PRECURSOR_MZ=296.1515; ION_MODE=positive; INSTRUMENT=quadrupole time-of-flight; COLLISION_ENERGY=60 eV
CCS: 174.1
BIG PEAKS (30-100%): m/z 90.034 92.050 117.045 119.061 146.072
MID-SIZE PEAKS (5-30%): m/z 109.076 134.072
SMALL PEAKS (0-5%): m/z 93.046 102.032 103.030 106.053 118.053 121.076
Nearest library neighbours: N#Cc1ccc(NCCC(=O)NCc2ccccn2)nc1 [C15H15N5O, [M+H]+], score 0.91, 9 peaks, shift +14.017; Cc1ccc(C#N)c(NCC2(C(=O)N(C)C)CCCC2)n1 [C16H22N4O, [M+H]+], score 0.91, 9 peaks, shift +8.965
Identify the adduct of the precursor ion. [M+H]+
Neutral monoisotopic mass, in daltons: 295.1433
Candidate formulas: C16H17N5O (+3.1 ppm), C13H21N5OS (-8.3 ppm), C13H27ClNO2P (-8.7 ppm); 20 CHNOPSFCl formulas within 10 ppm
Identify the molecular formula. C16H17N5O
Fragment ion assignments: 146.072 C8H8N3+, 117.045 C7H5N2+, 92.050 C6H6N+
Propose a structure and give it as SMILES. Cc1ccc(C#N)c(NCCC(=O)NCc2ccccn2)n1
